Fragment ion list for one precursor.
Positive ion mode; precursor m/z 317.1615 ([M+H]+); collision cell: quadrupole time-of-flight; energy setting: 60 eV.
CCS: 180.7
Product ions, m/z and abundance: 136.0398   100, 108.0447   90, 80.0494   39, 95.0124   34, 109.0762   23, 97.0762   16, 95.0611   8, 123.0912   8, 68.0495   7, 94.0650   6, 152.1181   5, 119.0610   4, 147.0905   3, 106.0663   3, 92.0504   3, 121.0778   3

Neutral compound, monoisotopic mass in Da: 316.1535
If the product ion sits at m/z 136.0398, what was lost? C9H15N3O
Give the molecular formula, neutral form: C16H20N4O3
SMILES: Cc1nc(O)ccc1C(=O)NC1CCOC1c1cn(C)nc1C
